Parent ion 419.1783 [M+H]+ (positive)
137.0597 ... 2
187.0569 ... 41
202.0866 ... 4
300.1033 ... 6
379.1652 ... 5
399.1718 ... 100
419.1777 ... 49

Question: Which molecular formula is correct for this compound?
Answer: C22H24F2N2O4
Question: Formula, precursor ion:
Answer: C22H25F2N2O4+
Question: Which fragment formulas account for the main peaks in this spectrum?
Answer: 399.1718 C22H24FN2O4+; 379.1652 C22H23N2O4+; 300.1033 C17H15FNO3+; 202.0866 C12H12NO2+; 187.0569 C9H9F2O2+
Question: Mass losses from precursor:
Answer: FH (hydrogen fluoride) to 399.1718
Question: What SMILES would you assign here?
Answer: C1CCC(=O)N1Cc1ccc(C(=O)N(C)Cc2ccc(OC(F)F)c(OC)c2)cc1
Question: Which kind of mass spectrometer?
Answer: Bruker timsTOF Pro 2
Question: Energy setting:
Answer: 20 eV
Question: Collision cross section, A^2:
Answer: 192.5
